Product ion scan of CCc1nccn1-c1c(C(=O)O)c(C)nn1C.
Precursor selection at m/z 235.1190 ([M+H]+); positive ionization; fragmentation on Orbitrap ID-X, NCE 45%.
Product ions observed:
strong (>30%): 95.060 [C5H7N2+] 119.060
medium (5-30%): 80.049 [C5H6N+] 92.049 107.060 [C6H7N2+] 110.060 134.071 138.066 152.081 162.066 217.108 [C11H13N4O+] 235.119 [C11H15N4O2+]
